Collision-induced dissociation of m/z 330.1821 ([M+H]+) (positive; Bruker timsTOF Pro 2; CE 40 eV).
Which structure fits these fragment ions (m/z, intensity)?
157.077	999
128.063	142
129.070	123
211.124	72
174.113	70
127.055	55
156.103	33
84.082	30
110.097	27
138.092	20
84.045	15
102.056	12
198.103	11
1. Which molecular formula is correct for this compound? C18H23N3O3
2. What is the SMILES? CC1(C)CN(Cc2cc(-c3ccccc3)n[nH]2)CC(CC(=O)O)O1
